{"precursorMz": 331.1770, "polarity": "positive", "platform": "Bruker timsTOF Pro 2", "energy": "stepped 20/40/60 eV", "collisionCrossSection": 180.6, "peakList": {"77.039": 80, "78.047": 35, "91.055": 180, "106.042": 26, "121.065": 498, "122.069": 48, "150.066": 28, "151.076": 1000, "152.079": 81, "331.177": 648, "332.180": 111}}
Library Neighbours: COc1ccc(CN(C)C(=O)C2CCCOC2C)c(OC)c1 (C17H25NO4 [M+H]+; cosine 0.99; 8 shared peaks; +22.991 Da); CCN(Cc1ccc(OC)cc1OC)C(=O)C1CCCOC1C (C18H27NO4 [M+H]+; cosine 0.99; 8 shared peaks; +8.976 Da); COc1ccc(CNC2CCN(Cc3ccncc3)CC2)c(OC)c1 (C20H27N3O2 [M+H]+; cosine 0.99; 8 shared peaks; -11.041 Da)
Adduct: [M+H]+
Candidate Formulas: C17H22N4O3 (+1.6 ppm), C11H23N8O2P (+4.7 ppm), C12H22F4N4O2 (+5.6 ppm), C17H22F4N2 (-6.6 ppm), C15H21F3N4O (+9.0 ppm); 39 CHNOPSFCl formulas within 10 ppm
Formula: C17H22N4O3
Fragments: 151.076 C9H11O2+, 121.065 C8H9O+, 91.055 C7H7+, 78.047 C6H6+, 77.039 C6H5+
Smiles: CN(Cc1ccc(OC)cc1OC)C(=O)C1CCc2nncn2C1
